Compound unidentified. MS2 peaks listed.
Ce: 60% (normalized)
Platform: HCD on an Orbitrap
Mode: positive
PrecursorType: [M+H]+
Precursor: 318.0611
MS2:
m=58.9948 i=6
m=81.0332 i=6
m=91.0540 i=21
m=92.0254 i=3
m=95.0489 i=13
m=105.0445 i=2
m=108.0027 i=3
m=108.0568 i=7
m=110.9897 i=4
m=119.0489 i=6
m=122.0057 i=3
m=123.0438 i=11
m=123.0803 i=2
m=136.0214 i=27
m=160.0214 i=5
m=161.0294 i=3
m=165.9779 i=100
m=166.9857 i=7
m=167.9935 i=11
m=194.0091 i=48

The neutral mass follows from [M+H]+ as 318.0611 - 1.0073 = 317.0538 Da.
My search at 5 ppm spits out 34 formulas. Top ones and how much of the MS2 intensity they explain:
C11H16ClN5S2 +0.8 ppm, 82%
C16H15NO2S2 -1.9 ppm, 99%
C10H14F3NO5S -2.1 ppm, 85%
C9H12FN7OS2 +3.0 ppm, 96%
Taking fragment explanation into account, C16H15NO2S2 ranks highest (-1.9 ppm; RDBE 10).
My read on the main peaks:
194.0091 C9H8NS2+, loss of C7H8O2
167.9935 C7H6NS2+, loss of C9H10O2
165.9779 C7H4NS2+, loss of C9H12O2
136.0214 C7H6NS+, loss of C9H10O2S
123.0438 C7H7O2+, loss of C9H9NS2
95.0489 C6H7O+, loss of C10H9NOS2
91.0540 C7H7+, loss of C9H9NO2S2
Proposed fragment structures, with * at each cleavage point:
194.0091 *CCSc1nc2ccccc2s1
167.9935 *Sc1nc2ccccc2s1
165.9779 *Sc1nc2ccccc2s1
136.0214 *c1nc2ccccc2s1
The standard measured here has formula C16H15NO2S2 and structure COc1ccc(OCCSc2nc3ccccc3s2)cc1.
